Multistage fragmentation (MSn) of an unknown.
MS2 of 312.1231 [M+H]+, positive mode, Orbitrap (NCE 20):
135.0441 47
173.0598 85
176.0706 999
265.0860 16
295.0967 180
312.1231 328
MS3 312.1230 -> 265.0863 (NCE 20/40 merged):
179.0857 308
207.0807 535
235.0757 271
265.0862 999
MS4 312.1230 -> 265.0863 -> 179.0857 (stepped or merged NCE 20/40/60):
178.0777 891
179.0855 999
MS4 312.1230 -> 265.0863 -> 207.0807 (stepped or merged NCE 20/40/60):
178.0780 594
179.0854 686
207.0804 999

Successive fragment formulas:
C18H18NO4+ -(CH5NO)-> C17H13O3+ -(C3H2O3)-> C14H11+
C18H18NO4+ -(CH5NO)-> C17H13O3+ -(C2H2O2)-> C15H11O+
Formula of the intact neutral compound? C18H17NO4. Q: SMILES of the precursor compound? c1cc2c(cc1CC1NCCc3cc4c(cc31)OCO4)OCO2.
